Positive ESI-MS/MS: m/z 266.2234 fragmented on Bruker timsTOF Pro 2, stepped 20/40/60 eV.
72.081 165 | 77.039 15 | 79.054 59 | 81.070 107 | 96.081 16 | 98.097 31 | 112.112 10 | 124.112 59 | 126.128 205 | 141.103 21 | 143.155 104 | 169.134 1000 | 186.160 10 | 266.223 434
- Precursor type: [M+H]+
- Possible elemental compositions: C12H28FN3O2 (-1.6 ppm), C15H27N3O (+2.7 ppm), C8H24FN9 (+8.5 ppm)
- Provide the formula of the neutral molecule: C15H27N3O
- Major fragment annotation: 169.134 C9H17N2O+, 143.155 C8H19N2+, 126.128 C8H16N+, 124.112 C8H14N+, 98.097 C6H12N+, 81.070 C6H9+, 79.054 C6H7+, 72.081 C4H10N+
- Product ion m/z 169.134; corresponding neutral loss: C6H11N
- Suggested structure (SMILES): CCN1CCCC(CNC(=O)NC2C=CCCC2)C1
